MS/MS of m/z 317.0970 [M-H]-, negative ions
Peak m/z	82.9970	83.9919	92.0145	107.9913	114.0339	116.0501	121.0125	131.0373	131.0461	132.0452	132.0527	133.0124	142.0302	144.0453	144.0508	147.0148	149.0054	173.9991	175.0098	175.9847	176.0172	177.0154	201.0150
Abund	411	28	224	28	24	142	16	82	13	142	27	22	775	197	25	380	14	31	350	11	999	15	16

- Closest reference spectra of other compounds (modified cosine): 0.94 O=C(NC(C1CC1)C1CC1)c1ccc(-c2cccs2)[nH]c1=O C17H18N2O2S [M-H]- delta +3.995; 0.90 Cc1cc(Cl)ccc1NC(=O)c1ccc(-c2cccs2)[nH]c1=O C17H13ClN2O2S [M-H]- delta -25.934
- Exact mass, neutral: 318.1038
- Give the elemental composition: C16H18N2O3S
- Fragmentation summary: 176.0172 C9H6NOS-, 175.0098 C9H5NOS-, 147.0148 C8H5NS-, 92.0145 C5H2NO-, 82.9970 C4H3S-
- Identify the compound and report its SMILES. O=C(NCC1CCCOC1)c1ccc(-c2cccs2)[nH]c1=O
- MS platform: Bruker timsTOF Pro 2
- Which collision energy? 60 eV
- CCS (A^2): 180.9
